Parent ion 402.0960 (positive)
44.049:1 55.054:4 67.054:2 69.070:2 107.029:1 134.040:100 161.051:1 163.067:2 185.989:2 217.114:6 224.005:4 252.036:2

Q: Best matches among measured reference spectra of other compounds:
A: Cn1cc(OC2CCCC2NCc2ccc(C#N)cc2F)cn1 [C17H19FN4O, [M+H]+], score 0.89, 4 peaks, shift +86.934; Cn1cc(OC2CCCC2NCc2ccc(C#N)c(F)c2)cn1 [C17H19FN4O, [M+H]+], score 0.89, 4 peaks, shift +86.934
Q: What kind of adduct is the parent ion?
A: [M+H]+
Q: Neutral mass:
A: 401.0877
Q: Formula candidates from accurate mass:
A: C19H17ClFN5S (+2.5 ppm), C12H16F4N5O4P (+2.8 ppm), C23H15NO6 (-3.0 ppm), C15H16FN3O9 (+4.2 ppm), C16H15N7O4S (-4.7 ppm); 91 CHNOPSFCl formulas within 5 ppm
Q: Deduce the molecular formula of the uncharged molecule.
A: C19H17ClFN5S
Q: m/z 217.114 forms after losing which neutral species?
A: C6H4ClN3S
Q: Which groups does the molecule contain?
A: tertiary amine, nitrile, benzene ring, piperidine, thiophene, pyrimidine, aryl fluoride
Q: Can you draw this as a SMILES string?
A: N#Cc1cc(CN2CCC(Nc3ncnc4sc(Cl)cc34)CC2)ccc1F
Q: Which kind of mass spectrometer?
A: Orbitrap ID-X
Q: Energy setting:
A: 60% (normalized)
